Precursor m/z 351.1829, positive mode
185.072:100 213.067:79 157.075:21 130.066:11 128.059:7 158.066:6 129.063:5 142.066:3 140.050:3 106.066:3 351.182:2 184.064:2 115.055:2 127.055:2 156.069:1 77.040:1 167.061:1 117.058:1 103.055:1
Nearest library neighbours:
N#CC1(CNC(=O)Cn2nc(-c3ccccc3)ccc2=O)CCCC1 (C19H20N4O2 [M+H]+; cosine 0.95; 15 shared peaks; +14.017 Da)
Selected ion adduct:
[M+H]+
Exact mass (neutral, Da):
350.1743
Which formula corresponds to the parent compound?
C20H22N4O2
Identify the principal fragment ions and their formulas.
213.067 C12H9N2O2+, 185.072 C11H9N2O+
Compound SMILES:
N#CC1CCC(CNC(=O)Cn2nc(-c3ccccc3)ccc2=O)CC1
Which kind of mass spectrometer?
Bruker timsTOF Pro 2
Collision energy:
stepped 20/40/60 eV
Collision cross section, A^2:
193.2
